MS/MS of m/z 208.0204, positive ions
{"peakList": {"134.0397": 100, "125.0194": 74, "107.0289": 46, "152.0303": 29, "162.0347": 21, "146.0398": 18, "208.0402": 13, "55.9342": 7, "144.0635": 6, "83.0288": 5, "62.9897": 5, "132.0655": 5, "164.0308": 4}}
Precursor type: [M+H-H2O]+
Which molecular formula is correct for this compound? C10H5F2NO3
Parent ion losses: CO2 (carbon dioxide) to 164.0308
What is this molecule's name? 6,7-difluoro-4-oxo-1,4-dihydroquinoline-3-carboxylic acid
SMILES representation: O=C(O)c1c[nH]c2cc(F)c(F)cc2c1=O
Instrument: Orbitrap ID-X
Energy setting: NCE 60%
